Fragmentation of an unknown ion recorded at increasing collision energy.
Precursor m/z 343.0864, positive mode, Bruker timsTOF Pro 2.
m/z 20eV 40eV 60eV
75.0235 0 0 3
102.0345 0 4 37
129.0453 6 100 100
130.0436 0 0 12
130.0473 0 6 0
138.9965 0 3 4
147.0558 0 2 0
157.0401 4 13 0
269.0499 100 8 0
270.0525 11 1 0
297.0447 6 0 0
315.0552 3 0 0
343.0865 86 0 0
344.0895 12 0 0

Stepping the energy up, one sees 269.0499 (C13H9N4OS+) lose its lead to 129.0453 (C8H5N2+).
adduct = [M+H]+
fragments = 269.0499 C13H9N4OS+; 157.0401 C9H5N2O+; 129.0453 C8H5N2+
formula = C16H14N4O3S
smiles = C(=O)(Nc1nc(CC(=O)OCC)cs1)c1cnc2ccccc2n1
